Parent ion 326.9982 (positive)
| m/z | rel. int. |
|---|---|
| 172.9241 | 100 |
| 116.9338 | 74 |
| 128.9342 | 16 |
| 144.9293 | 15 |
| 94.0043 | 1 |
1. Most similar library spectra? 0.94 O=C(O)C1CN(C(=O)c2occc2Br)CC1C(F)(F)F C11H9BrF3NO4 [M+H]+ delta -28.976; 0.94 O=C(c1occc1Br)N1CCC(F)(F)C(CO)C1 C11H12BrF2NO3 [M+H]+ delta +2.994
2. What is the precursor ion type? [M+H]+
3. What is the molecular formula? C12H11BrN2O4
4. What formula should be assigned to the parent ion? C12H12BrN2O4+
5. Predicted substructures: amide; imide; furan; aryl bromide
6. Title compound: 3-bromo-N-cyclopropyl-N-(2,5-dioxopyrrolidin-3-yl)furan-2-carboxamide
7. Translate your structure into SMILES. O=C1CC(N(C(=O)c2occc2Br)C2CC2)C(=O)N1
8. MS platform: Bruker timsTOF Pro 2
9. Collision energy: 60 eV
10. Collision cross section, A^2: 157.9
